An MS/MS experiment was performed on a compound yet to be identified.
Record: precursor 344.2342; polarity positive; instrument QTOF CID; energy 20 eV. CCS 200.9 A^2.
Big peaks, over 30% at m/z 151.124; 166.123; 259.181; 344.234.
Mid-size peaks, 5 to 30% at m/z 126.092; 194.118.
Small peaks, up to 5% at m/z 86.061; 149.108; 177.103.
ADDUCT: [M+H]+
FORMULA: C20H29N3O2
GROUPS: amide; aniline nitrogen; benzene ring
SMILES: Cc1c(NC(=O)C2CCC(NC(=O)C3CC3)CC2)cccc1N(C)C
